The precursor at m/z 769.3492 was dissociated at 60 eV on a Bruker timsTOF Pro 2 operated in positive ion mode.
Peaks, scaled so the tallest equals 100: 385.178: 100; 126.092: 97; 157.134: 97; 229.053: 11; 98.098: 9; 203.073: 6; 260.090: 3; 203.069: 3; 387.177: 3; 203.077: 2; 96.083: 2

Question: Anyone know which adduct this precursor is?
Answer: [2M+H]+
Question: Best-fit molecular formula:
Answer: C19H21FN6O2
Question: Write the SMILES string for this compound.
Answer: CN(C(=O)Nc1ccn(-c2cccc(F)c2C#N)n1)C1CCN2CCOC1C2
Question: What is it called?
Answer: 3-[1-(2-cyano-3-fluorophenyl)-1H-pyrazol-3-yl]-1-methyl-1-{4-oxa-1-azabicyclo[3.3.1]nonan-6-yl}urea
